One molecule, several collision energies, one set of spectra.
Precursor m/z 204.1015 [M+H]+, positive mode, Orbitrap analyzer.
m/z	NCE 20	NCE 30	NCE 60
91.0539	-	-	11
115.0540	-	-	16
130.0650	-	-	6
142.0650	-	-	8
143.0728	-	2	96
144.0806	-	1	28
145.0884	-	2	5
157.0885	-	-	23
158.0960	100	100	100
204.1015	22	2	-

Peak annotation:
158.0960 C11H12N+, 157.0885 C11H11N+, 144.0806 C10H10N+, 143.0728 C10H9N+, 115.0540 C9H7+
Identify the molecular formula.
C12H13NO2
Give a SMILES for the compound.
Cc1ccc2[nH]c(C)c(CC(=O)O)c2c1
